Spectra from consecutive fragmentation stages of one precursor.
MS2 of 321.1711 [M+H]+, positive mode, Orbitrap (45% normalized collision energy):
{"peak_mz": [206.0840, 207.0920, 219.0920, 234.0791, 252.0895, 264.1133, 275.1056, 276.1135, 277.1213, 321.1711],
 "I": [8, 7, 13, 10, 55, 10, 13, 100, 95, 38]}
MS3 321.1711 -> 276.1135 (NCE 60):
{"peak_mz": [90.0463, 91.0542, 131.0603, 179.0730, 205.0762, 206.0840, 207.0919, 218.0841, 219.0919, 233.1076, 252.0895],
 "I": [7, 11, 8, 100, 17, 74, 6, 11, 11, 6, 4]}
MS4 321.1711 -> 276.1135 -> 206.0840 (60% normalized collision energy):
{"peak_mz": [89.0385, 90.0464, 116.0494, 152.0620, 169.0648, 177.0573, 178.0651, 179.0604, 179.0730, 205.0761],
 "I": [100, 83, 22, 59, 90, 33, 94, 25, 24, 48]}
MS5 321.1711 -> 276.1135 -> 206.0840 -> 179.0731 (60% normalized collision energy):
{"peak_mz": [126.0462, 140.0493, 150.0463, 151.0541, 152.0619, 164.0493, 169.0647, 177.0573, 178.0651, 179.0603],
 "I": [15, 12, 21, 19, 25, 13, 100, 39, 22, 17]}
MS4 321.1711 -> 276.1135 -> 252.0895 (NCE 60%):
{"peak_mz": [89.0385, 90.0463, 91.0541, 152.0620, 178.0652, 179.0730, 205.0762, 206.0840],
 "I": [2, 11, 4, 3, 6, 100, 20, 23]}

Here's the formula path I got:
C19H21N4O+ -(C2H7N)-> C17H14N3O+ -(C3H4NO)-> C14H10N2+ -(CHN)-> C13H9N+
Formula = C19H20N4O
Smiles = CN(C)Cc1ccc(-c2nc3cccc4c3n2CCNC4=O)cc1
